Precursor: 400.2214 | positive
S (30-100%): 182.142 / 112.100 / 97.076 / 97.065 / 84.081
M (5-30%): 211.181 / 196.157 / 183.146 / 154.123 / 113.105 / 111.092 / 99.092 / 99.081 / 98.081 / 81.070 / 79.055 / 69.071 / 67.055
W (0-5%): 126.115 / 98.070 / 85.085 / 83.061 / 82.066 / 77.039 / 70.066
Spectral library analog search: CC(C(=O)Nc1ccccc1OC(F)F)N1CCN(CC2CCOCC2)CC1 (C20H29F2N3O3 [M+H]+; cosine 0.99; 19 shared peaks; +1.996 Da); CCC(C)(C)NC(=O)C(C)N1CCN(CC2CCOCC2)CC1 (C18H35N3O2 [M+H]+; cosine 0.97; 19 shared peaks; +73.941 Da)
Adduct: [M+H]+
Which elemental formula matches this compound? C20H28F3N3O2
Index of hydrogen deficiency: 7
Connectivity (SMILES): CC(C(=O)Nc1ccccc1C(F)(F)F)N1CCN(CC2CCOCC2)CC1
Instrument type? Bruker timsTOF Pro 2
CE: 60 eV
CCS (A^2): 187.8
